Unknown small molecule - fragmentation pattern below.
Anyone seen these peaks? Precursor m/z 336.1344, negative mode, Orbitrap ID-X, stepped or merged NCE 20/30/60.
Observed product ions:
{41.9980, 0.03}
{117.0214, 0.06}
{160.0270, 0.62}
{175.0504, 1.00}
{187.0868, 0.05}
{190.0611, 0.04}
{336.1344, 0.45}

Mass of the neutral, [M-H]- basis: 336.1344 + 1.0073 = 337.1417 Da
Mass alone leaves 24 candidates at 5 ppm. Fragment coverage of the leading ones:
C13H20N7O2P +0.2 ppm, 100%
C9H17F2N9O3 -1.7 ppm, 42%
C12H16FN9O2 +1.7 ppm, 100%
C19H19N3O3 -2.9 ppm, 100%
Equal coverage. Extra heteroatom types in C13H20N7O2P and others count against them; C19H19N3O3 stands (-2.9 ppm, RDBE 12).
Key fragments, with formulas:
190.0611 C9H8N3O2-, loss of C10H10O
187.0868 C11H11N2O-, loss of C8H7NO2
117.0214 C7H3NO-, loss of C12H15N2O2
41.9980 CNO-, loss of C18H18N2O2; cyanate
Suggested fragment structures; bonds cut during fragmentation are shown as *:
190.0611 *c1ccc(C(=O)Nc2nnc(*)o2)cc1
187.0868 *c1nnc(Cc2ccc(C)cc2C)o1
117.0214 *NC(=O)c1ccc(*)cc1
With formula C19H19N3O3, the structure that explains the spectrum is COc1ccc(C(=O)Nc2nnc(Cc3ccc(C)cc3C)o2)cc1.
